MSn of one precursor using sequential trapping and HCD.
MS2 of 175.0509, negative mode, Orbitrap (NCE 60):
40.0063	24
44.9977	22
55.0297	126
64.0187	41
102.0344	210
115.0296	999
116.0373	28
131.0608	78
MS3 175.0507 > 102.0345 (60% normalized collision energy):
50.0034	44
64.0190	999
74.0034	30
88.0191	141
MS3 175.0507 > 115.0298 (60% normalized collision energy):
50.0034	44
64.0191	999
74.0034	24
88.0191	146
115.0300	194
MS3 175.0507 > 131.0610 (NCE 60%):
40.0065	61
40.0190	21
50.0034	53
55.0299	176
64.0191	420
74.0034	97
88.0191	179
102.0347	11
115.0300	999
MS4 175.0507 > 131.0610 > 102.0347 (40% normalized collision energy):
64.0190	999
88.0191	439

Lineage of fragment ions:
C9H7N2O2- -(C2H3NO2)-> C7H4N-
C9H7N2O2- -(C2H4O2)-> C7H3N2-
C9H7N2O2- -(CO2)-> C8H7N2- -(CH3N)-> C7H4N-
Adduct: [M-H]-
Formula: C9H8N2O2
Name: 2-Methyl-2H-indazole-3-carboxylic acid
Smiles: Cn1nc2ccccc2c1C(=O)O
